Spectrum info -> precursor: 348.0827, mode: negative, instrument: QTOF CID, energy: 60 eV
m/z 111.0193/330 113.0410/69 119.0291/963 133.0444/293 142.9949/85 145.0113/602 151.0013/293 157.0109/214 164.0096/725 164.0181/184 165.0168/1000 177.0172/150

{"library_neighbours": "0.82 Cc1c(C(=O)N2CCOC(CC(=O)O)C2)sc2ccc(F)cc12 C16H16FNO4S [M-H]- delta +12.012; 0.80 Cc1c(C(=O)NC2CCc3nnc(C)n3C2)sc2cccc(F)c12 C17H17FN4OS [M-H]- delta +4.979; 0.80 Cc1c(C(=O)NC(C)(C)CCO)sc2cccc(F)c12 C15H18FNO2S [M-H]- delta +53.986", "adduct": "[M-H]-", "formula": "C16H16FN3O3S", "fragments": "177.0172 C10H6FS-, 165.0168 C9H6FS-, 157.0109 C10H5S-, 151.0013 C8H4FS-, 145.0113 C9H5S-", "name": "4-fluoro-3-(methoxymethyl)-N-[1-(3-methyl-1,2,4-oxadiazol-5-yl)ethyl]-1-benzothiophene-2-carboxamide", "smiles": "c1(C)noc(C(C)NC(=O)c2sc3cccc(F)c3c2COC)n1"}
